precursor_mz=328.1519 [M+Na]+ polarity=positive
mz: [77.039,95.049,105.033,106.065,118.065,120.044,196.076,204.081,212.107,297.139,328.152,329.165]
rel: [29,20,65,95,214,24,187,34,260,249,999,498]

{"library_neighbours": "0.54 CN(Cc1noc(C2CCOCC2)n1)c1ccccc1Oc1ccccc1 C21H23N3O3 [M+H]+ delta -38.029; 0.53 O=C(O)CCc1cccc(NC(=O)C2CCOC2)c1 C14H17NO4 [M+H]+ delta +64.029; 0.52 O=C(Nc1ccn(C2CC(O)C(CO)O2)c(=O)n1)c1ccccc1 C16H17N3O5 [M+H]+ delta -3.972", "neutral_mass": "305.1627", "formula": "C17H23NO4", "precursor_ion": "C17H23NNaO4+", "smiles": "COC(=O)C(NC(=O)OCc1ccccc1)C1CCCCC1", "instrument": "Orbitrap ID-X, MSn scans merged into one pseudo-MS2", "collision_energy": "NCE 20/30/40/60 merged"}
